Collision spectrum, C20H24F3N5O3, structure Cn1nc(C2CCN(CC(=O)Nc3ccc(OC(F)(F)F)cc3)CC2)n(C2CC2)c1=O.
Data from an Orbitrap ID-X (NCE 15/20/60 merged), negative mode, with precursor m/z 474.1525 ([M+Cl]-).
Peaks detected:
176.0319 100
438.1761 94 C20H23F3N5O3-
84.9900 60 CF3O-
474.1521 52
134.0238 25
233.1039 12
